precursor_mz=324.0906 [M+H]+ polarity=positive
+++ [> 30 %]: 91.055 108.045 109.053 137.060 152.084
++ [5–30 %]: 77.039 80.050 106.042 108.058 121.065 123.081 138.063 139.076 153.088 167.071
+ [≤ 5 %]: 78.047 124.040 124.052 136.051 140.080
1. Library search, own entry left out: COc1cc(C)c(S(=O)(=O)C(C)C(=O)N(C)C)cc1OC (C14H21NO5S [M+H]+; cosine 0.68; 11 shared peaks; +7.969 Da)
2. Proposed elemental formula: C15H17NO5S
3. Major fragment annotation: 137.060 C8H9O2+, 109.053 C6H7NO+, 91.055 C7H7+
4. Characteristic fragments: 77.039 = phenyl
5. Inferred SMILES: COc1cc(S(=O)(=O)Nc2ccccc2O)c(OC)cc1C
6. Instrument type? Bruker timsTOF Pro 2
7. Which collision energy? 40 eV
8. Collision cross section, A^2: 173.4
